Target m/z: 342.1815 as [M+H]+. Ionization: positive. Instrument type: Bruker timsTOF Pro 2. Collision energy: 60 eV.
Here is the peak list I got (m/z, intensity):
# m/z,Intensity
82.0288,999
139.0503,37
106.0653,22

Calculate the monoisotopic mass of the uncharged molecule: 341.1739. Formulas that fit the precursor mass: C19H23N3O3 (+0.8 ppm), C14H26F3N3OS (-1.9 ppm), C14H24ClN7O (+3.3 ppm), C10H28N7O2PS (-6.0 ppm); 42 CHNOPSFCl formulas within 10 ppm. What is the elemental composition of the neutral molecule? C19H23N3O3. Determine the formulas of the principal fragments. 139.0503 C6H7N2O2+. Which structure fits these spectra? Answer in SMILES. CC(C)C1CCc2ccccc2N1C(=O)Cn1ccc(=O)n(C)c1=O.
